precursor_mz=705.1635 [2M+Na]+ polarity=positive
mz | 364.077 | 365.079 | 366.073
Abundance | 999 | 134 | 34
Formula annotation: C14H19N3O3S2. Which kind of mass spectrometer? Bruker timsTOF Pro 2. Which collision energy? 40 eV. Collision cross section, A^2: 259.3.
